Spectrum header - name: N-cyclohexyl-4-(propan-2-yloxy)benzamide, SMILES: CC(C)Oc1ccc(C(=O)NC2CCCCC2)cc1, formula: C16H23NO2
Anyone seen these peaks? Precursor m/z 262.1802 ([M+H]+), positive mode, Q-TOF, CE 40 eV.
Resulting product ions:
peak(77.0394, 68) [C6H5+] peak(93.0343, 70) [C6H5O+] peak(95.0498, 211) [C6H7O+] peak(120.0452, 28) [C7H6NO+] peak(121.0290, 999) [C7H5O2+]
peak(138.0559, 311) [C7H8NO2+]
